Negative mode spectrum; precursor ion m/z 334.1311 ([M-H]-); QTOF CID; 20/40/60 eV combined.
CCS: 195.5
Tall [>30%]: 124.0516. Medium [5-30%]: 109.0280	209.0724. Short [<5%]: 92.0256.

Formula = C18H17N5O2
Groups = methoxy, urea, benzene ring, pyridine, pyrimidine
Smiles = COc1nccc(NC(=O)NC(c2ccccc2)c2ccncc2)n1
